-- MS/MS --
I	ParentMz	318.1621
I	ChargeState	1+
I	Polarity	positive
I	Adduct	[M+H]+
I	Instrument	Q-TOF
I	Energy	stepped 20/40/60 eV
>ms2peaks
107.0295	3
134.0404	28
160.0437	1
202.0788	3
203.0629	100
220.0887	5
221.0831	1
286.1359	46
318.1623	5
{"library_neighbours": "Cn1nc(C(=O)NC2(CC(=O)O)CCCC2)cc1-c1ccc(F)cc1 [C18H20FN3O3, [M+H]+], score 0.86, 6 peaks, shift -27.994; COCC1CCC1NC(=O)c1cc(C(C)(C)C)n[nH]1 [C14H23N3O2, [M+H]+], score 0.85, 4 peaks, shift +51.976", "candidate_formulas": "C14H21F2N3O3 (-0.9 ppm), C9H22ClF2N7O (+1.8 ppm), C17H20FN3O2 (+2.7 ppm), C12H23N5O3S (+8.4 ppm), C14H21F6N (-9.4 ppm); 31 CHNOPSFCl formulas within 10 ppm", "formula": "C17H20FN3O2", "smiles": "COC1CCCC1NC(=O)c1cc(-c2ccc(F)cc2)n(C)n1", "name": "rac-5-(4-fluorophenyl)-N-[(1R,2R)-2-methoxycyclopentyl]-1-methyl-1H-pyrazole-3-carboxamide"}
